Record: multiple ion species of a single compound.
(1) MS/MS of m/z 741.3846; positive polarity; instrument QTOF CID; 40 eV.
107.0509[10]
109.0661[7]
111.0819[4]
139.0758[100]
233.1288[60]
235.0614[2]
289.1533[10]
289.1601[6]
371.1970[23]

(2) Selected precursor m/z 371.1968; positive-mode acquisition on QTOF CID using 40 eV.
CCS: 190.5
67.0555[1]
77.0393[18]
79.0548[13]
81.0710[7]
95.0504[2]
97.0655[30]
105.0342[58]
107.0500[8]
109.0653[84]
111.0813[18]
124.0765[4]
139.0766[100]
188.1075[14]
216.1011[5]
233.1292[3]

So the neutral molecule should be 370.1887 from 741.3846 as [2M+H]+; 370.1895 from 371.1968 as [M+H]+.
State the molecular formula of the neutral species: C21H26N2O4. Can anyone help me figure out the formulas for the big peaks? from the [2M+H]+ precursor, 371.1970 C21H27N2O4+, 289.1533 C16H21N2O3+, 233.1288 C13H17N2O2+, 139.0758 C8H11O2+, 107.0509 C7H7O+. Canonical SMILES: c1ccccc1C(=O)N1CCC(C(=O)NC(COC)c2ccc(C)o2)CC1.
